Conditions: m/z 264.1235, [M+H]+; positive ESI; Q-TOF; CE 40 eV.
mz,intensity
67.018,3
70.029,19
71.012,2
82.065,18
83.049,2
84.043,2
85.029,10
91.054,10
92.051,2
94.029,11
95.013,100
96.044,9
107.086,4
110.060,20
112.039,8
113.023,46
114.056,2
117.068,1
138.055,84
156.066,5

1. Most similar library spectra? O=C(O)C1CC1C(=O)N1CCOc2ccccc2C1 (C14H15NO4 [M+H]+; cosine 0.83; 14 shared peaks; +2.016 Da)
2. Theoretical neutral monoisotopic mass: 263.1158
3. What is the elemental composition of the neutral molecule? C14H17NO4
4. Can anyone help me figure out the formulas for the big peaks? 138.055 C7H8NO2+, 113.023 C5H5O3+, 95.013 C5H3O2+
5. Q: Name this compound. 2-{[2-(2-methylphenoxy)ethyl]carbamoyl}cyclopropane-1-carboxylic acid
6. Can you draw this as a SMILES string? C1(C(=O)O)CC1C(=O)NCCOc1ccccc1C
